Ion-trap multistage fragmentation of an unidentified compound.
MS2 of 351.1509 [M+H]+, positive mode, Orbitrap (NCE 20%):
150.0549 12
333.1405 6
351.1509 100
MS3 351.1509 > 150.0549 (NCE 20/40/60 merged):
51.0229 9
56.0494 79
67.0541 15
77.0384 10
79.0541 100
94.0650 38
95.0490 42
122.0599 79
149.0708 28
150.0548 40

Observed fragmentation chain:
C18H21F2N2O3+ -(C10H13F2NO)-> C8H8NO2+
Formula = C18H20F2N2O3
Smiles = CCc1cc(C(=O)NC(CC)C(O)c2c(F)cccc2F)cc(=O)[nH]1
